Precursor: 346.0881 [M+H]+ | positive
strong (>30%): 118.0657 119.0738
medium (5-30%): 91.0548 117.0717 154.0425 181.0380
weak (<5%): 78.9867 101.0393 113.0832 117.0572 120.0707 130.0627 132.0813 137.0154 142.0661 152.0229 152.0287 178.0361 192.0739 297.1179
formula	C15H20ClNO4S
fragments	154.0425 C8H9ClN+, 119.0738 C8H9N+, 118.0657 C8H8N+
rdbe	6
smiles	CC1(C)COC(c2cccc(Cl)c2)CN1C(=O)CS(C)(=O)=O
instrument	Bruker timsTOF Pro 2
collision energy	60 eV
ccs	249.7
